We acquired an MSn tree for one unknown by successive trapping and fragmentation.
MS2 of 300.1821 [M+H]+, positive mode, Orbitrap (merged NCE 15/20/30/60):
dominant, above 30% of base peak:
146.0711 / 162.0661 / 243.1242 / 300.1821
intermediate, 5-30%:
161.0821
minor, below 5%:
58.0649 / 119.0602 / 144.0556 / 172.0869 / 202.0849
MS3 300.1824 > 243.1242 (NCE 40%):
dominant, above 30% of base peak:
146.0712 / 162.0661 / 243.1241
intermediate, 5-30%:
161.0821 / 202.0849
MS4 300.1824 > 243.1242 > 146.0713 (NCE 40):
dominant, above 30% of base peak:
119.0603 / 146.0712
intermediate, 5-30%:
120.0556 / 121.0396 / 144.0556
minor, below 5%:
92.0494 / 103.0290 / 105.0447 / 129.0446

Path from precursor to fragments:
C16H22N5O+ -(C3H7N)-> C13H15N4O+ -(C5H7NO)-> C8H8N3+
- Which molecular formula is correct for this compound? C16H21N5O
- Inferred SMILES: c1(N2CCN(C)CC2)ccc(-c2noc(CC3CC3)n2)cn1
